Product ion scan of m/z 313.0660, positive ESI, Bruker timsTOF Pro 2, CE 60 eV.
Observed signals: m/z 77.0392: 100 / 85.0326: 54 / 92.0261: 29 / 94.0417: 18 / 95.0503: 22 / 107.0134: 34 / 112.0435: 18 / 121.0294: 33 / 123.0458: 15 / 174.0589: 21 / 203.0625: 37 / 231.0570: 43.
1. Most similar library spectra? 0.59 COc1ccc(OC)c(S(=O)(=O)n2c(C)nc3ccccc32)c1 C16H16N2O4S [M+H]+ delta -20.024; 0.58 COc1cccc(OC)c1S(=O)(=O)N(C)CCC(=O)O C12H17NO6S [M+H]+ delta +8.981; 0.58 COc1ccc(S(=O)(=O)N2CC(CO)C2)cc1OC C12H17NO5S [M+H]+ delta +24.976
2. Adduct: [M+H]+
3. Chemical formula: C13H13FN2O4S
4. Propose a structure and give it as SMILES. COc1ccc(S(=O)(=O)Nc2ccc(F)cn2)cc1OC
